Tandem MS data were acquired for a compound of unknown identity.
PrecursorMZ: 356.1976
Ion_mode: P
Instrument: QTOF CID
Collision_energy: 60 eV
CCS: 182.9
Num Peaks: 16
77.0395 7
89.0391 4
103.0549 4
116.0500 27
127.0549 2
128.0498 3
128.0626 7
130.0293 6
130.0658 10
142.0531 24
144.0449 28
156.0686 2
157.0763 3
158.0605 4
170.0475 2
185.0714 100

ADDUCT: [M+H]+
FRAGMENTS: 185.0714 C11H9N2O+, 142.0531 C9H6N2+, 130.0658 C9H8N+, 128.0498 C9H6N+, 116.0500 C8H6N+, 103.0549 C8H7+, 89.0391 C7H5+, 77.0395 C6H5+
FORMULA: C20H25N3O3
SMILES: c1ccccc1-c1nn(C)cc1C(=O)N1CCOCC2(CCOCC2)C1
NAME: 11-(1-methyl-3-phenyl-1H-pyrazole-4-carbonyl)-3,8-dioxa-11-azaspiro[5.6]dodecane
